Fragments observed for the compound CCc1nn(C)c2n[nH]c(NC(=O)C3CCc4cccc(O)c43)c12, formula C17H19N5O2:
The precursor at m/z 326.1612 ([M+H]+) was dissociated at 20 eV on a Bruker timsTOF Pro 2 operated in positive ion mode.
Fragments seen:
"mass","Abundance","Ion"
"133.0654","45","C9H9O+"
"149.0829","17","C7H9N4+"
"166.1093","11","C7H12N5+"
"176.0936","10","C8H10N5+"
"178.0869","100","C10H12NO2+"
"281.1403","6",""
"308.1516","2","C17H18N5O+"
"326.1618","70","C17H20N5O2+"
